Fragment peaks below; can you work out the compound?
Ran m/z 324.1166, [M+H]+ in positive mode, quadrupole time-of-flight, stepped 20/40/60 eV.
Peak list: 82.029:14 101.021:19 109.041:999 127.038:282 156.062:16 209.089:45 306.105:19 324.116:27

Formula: C15H15F2N3O3
Smiles: Cn1cc(C(=O)N(CCC(=O)O)Cc2ccc(F)c(F)c2)cn1
Name: 3-{N-[(3,4-difluorophenyl)methyl]-1-(1-methyl-1H-pyrazol-4-yl)formamido}propanoic acid
